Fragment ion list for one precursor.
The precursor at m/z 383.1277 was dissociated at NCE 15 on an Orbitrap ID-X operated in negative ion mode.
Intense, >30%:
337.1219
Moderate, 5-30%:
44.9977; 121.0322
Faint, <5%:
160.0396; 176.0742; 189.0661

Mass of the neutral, [M+HCOO]- basis: 383.1277 - 44.9982 = 338.1295 Da
34 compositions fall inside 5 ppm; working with C16H22N2O4S (-1.6 ppm; RDBE 7).
Main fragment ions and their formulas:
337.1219 C16H21N2O4S-, loss of formic acid from the adduct (CH2O2)
189.0661 C10H9N2O2-, loss of C7H14O4S
176.0742 C7H14NO2S-, loss of C10H9NO4
160.0396 C9H6NO2-, loss of C8H17NO4S
121.0322 C4H9O2S-, loss of C13H14N2O4
Fragment-to-structure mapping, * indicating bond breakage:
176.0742 *N1CC(S(=O)(=O)CC(C)C)C1
160.0396 *C(=O)CNC(=O)c1ccccc1
121.0322 *S(=O)(=O)CC(C)C
The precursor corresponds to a C16H22N2O4S species with structure CC(C)CS(=O)(=O)C1CN(C(=O)CNC(=O)c2ccccc2)C1.
